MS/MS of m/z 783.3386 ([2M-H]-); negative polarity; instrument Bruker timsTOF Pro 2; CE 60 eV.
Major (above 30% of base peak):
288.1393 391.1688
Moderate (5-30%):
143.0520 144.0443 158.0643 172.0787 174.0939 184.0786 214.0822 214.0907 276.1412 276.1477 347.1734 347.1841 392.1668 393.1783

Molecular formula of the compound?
C23H24N2O4
Write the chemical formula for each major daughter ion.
288.1393 C20H18NO-; 172.0787 C11H10NO-; 143.0520 C10H7O-
Inferred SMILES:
OC(=O)c1cccc2c1CCN(C(=O)CC1c3ccccc3CCN1C(C)=O)C2
Record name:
2-[2-(2-acetyl-1,2,3,4-tetrahydroisoquinolin-1-yl)acetyl]-1,2,3,4-tetrahydroisoquinoline-5-carboxylic acid
